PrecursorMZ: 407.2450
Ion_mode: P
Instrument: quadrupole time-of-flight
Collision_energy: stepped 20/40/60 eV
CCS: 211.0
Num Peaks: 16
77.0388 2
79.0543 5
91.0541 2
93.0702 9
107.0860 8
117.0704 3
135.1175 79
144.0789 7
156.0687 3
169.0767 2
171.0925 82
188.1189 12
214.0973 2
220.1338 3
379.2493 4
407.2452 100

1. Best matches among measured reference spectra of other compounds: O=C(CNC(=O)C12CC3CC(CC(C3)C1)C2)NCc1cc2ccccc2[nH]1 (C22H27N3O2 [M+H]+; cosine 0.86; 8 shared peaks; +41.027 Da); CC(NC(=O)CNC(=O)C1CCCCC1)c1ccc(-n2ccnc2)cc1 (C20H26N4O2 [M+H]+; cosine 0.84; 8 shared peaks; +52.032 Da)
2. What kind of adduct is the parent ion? [M+H]+
3. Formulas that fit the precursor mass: C17H35F4N2O2P (+1.2 ppm), C24H30N4O2 (+2.1 ppm), C23H35ClN2O2 (-2.4 ppm), C18H34F4O5 (+8.6 ppm); 56 CHNOPSFCl formulas within 10 ppm
4. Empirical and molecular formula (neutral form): C24H30N4O2
5. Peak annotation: 188.1189 C11H14N3+, 171.0925 C11H11N2+, 135.1175 C10H15+
6. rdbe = 12
7. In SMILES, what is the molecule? CC(NC(=O)CNC(=O)C12CC3CC(CC(C3)C1)C2)c1ccc(-n2ccnc2)cc1
